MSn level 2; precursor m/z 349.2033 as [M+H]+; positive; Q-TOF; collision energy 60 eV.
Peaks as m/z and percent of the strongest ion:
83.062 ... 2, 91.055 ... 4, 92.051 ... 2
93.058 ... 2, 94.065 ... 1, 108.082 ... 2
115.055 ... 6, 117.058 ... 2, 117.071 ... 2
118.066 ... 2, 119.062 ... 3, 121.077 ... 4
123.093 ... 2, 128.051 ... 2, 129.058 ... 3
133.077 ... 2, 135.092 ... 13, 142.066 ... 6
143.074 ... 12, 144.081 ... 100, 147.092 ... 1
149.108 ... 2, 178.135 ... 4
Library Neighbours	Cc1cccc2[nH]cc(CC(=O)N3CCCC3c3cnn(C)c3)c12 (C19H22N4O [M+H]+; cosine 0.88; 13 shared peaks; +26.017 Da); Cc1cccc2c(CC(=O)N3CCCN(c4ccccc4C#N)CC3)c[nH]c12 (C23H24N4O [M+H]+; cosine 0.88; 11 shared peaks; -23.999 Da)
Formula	C21H24N4O
Rdbe	12
Smiles	Cc1ccncc1N1CCN(C(=O)Cc2c[nH]c3c(C)cccc23)CC1
